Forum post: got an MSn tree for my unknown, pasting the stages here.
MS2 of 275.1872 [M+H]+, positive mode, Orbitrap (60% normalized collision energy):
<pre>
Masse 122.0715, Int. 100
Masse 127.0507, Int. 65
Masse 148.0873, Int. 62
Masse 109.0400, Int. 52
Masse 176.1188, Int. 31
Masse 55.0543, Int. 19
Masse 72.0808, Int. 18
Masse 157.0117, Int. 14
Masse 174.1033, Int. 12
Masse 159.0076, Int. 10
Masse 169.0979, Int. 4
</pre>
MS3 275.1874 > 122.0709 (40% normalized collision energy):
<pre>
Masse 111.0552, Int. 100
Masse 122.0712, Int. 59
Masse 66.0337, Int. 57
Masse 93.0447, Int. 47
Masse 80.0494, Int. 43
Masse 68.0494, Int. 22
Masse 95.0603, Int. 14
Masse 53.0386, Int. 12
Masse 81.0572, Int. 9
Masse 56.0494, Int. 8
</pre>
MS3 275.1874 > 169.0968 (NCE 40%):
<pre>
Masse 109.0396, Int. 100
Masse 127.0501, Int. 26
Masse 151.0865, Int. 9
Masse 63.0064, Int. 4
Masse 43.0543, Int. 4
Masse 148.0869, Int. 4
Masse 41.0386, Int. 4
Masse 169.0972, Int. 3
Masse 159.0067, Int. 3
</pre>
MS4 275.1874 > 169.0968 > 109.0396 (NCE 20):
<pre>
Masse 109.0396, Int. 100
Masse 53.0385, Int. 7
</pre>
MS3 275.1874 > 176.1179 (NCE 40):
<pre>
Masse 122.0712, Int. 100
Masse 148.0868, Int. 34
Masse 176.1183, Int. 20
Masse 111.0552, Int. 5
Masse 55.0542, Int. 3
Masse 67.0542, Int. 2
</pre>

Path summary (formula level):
C15H23N4O+ -(C9H15NO)-> C6H8N3+
C15H23N4O+ -(C5H9NO)-> C10H14N3+
formula	C15H22N4O
smiles	Cc1ccnc(N2CCC(C(=O)N3CCCC3)CC2)n1
